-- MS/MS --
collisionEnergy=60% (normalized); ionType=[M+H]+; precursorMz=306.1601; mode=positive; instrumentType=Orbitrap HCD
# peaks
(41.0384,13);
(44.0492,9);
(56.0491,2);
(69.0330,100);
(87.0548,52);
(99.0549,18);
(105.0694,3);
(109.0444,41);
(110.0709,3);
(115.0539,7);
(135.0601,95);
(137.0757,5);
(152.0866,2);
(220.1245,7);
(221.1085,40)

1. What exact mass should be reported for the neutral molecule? 305.1540
2. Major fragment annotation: 221.1085 C12H14FN2O+; 135.0601 C9H8F+; 109.0444 C7H6F+; 87.0548 C3H7N2O+; 69.0330 C4H5O+
3. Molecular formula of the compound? C16H20FN3O2
4. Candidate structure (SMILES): O=C(NCC(Cc1cccc(F)c1)N1CCNC1=O)C1CC1
